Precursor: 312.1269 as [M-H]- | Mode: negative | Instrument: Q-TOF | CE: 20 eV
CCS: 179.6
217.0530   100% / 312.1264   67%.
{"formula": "C16H16FN5O", "smiles": "N#CC1(C(=O)NCc2nc(-c3ccc(F)cc3)n[nH]2)CCCC1"}
